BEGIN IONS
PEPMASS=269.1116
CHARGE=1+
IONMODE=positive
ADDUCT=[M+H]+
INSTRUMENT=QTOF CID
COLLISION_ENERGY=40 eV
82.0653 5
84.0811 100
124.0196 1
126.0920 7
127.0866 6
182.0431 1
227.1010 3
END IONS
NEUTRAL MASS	268.1035
NEUTRAL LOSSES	C2H2O (ketene) to 227.1010
FORMULA	C10H15F3N2O3
RDBE	3
NAME	2,2,2-trifluoroethyl N-(1-acetylpiperidin-4-yl)carbamate
SMILES	C1CC(NC(=O)OCC(F)(F)F)CCN1C(C)=O
